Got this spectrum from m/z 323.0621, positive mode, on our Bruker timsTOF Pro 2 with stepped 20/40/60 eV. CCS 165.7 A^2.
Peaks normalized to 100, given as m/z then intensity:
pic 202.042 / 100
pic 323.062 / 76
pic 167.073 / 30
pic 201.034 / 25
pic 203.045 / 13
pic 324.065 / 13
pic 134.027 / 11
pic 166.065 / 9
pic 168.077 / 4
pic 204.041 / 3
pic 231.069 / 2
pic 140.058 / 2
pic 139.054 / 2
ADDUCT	[M+H]+
NEUTRAL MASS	322.0543
PRECURSOR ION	C15H16ClN2O2S+
FRAGMENTS	202.042 C12H9ClN+; 167.073 C12H9N+; 134.027 C4H8NO2S+
FORMULA	C15H15ClN2O2S
RDBE	9
GROUPS	sulfonamide; benzene ring; pyridine; aryl chloride
NAME	2-{[3-(3-chloropyridin-2-yl)phenyl]methyl}-1lambda6,2-thiazolidine-1,1-dione
SMILES	O=S1(=O)CCCN1Cc1cccc(-c2ncccc2Cl)c1
